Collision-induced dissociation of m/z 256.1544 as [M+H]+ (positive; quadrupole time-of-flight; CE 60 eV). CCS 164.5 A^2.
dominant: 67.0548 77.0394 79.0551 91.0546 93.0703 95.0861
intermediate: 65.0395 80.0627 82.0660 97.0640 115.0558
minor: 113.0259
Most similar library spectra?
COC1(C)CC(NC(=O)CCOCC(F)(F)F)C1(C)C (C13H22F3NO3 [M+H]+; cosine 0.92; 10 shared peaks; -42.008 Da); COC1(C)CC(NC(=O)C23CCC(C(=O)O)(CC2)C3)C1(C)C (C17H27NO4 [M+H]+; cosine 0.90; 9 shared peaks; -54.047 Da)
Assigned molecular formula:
C13H21NO4
Detected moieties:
carboxylic acid; amide; methoxy
Deduced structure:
COC1(C)CC(NC(=O)C2CC2C(=O)O)C1(C)C
